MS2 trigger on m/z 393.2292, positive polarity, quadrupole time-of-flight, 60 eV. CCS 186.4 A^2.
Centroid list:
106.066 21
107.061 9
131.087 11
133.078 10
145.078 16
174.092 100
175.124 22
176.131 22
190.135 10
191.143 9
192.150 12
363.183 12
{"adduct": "[M+H]+", "formula": "C23H28N4O2", "name": "2-[4-(2-oxopyrrolidin-1-yl)phenyl]-N-{[2-(piperidin-1-yl)pyridin-4-yl]methyl}acetamide", "smiles": "O=C(Cc1ccc(N2CCCC2=O)cc1)NCc1ccnc(N2CCCCC2)c1"}
